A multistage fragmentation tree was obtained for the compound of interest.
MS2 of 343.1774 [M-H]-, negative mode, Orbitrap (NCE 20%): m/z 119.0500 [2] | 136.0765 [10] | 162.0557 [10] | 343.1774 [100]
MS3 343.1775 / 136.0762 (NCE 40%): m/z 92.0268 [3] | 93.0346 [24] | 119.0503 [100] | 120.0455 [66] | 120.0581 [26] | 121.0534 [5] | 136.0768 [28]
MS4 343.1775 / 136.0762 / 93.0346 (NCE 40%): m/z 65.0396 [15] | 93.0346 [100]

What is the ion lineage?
C18H23N4O3-, minus C10H13N3O2 gives C8H10NO-, minus C2H5N gives C6H5O-
1. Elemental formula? C18H24N4O3
2. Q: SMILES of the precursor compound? Cn1ncc(C2OCCC2NC(=O)NC(C)c2cccc(O)c2)c1C
